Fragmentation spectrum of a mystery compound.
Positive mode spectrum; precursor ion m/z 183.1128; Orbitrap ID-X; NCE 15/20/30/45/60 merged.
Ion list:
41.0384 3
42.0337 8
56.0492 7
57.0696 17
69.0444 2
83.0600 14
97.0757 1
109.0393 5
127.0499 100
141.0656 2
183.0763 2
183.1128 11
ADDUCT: [M+H]+
FORMULA: C9H14N2O2
SMILES: Cc1nn(C(C)(C)C)cc1C(=O)O
